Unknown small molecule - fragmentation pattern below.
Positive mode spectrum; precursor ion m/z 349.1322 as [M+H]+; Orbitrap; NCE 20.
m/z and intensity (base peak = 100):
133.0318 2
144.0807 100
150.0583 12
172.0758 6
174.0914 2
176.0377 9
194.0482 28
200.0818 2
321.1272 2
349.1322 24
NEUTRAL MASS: 348.1256
FRAGMENTS: 176.0377 C6H10NO3S+; 150.0583 C5H12NO2S+
FORMULA: C16H20N4O3S
RDBE: 9
SMILES: Cc1c(CC(=O)N2CCC(S(C)(=O)=O)C2)nnn1-c1ccccc1
